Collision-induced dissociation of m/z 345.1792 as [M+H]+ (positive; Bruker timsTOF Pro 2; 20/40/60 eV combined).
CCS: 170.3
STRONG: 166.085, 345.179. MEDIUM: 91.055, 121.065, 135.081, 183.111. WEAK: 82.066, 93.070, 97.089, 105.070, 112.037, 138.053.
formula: C17H23F3N2O2
smiles: C(=O)(CCc1ccccc1OC)NC1CCC(C(F)(F)F)N(C)C1
